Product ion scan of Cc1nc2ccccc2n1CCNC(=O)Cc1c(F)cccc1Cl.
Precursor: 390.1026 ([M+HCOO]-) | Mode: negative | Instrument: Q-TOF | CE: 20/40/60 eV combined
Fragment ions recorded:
> 30 %: m/z 324.0911 [C18H15ClN3O-],131.0615 [C8H7N2-]
5–30 %: m/z 192.0219 [C10H7ClNO-]
≤ 5 %: m/z 325.1052,308.1223 [C18H15FN3O-],166.0049
